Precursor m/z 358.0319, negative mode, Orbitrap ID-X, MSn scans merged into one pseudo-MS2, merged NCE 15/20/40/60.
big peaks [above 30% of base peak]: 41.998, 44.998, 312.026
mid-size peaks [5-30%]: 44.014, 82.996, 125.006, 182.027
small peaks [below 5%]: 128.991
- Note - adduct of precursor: [M+HCOO]-
- What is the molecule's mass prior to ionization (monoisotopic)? 313.0340
- Formula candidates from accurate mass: C13H13FNO3PS (-0.3 ppm), C7H12F4NO6P (-0.4 ppm), C14H13ClFNO2S (-0.8 ppm); 39 CHNOPSFCl formulas within 5 ppm
- What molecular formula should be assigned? C14H13ClFNO2S
- Parent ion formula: C15H14ClFNO4S-
- From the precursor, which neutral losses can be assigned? CH2O2 (formic acid from the adduct) to 312.026
- Key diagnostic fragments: 41.998 = cyanate
- Structure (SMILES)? O=C(NCCC(O)c1cccs1)c1c(F)cccc1Cl
